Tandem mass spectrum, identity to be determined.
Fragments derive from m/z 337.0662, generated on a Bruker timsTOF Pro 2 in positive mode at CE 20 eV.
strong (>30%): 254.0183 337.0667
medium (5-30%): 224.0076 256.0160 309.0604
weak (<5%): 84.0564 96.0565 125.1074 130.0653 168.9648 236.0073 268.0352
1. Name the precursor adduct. [M+H]+
2. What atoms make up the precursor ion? C14H18BrN4O+
3. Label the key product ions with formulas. 254.0183 C11H13BrNO+, 224.0076 C10H11BrN+
4. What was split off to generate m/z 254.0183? C3H5N3
5. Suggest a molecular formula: C14H17BrN4O
6. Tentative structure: Cn1nncc1CN1CCOC(c2ccccc2Br)C1
